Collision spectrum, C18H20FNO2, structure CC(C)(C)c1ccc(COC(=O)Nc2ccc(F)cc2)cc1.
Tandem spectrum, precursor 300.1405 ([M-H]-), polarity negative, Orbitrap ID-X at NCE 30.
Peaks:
Mass | abundance | annotation
111.0242 | 17 | 
149.0963 | 80 | C10H13O-
242.1340 | 100 | C16H17FN-
300.1391 | 18 | C18H19FNO2-
